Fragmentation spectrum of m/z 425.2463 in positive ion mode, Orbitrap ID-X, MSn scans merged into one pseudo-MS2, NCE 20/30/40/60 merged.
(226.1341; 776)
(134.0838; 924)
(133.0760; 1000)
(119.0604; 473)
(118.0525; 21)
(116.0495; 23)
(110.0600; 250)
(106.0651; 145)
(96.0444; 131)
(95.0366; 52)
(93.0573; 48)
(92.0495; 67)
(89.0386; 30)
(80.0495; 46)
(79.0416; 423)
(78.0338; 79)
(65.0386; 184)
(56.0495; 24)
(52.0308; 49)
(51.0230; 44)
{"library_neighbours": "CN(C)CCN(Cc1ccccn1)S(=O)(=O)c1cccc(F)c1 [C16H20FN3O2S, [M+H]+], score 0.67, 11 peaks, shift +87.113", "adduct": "[M+H]+", "formula": "C26H28N6", "class": "Organoheterocyclic compounds > Pyridines and derivatives > 2-pyridylmethylamines", "smiles": "c1ccc(CN(CCN(Cc2ccccn2)Cc2ccccn2)Cc2ccccn2)nc1", "name": "TPEN"}
